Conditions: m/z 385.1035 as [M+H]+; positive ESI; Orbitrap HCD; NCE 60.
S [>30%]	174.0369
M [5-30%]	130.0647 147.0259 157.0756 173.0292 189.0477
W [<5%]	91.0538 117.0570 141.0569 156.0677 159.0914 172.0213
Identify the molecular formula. C20H20N2O2S2. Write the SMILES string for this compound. O=S(=O)(NCc1cccnc1-c1cccs1)c1ccc2c(c1)CCCC2.
